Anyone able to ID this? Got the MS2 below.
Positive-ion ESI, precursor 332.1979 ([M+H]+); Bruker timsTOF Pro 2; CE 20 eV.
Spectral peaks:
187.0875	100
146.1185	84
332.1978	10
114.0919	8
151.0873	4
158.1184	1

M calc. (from [M+H]+): 332.1979 - 1.0073 = 331.1906 Da
Tolerance 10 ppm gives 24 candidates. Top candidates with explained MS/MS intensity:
C15H26FN3O4 -0.3 ppm, 49%
C10H27ClFN7O2 +2.2 ppm, 93%
C9H27FN7O3P +2.8 ppm, 98%
C18H25N3O3 +3.1 ppm, 100%
In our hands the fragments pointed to C18H25N3O3: +3.1 ppm, RDBE 8.
Reading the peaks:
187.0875 C11H11N2O+, loss of C7H15NO2
151.0873 C8H11N2O+, loss of C10H15NO2
146.1185 C7H16NO2+, loss of C11H10N2O
114.0919 C6H12NO+, loss of C12H14N2O2
Rough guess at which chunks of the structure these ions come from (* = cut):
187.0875 *Cc1c[nH]nc1-c1ccc(OC)cc1
146.1185 *N1CC(OC)CC1COC
The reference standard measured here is 4-{[(2S,4S)-4-methoxy-2-(methoxymethyl)pyrrolidin-1-yl]methyl}-3-(4-methoxyphenyl)-1H-pyrazole, C18H25N3O3, N1(Cc2c[nH]nc2-c2ccc(OC)cc2)CC(OC)CC1COC.
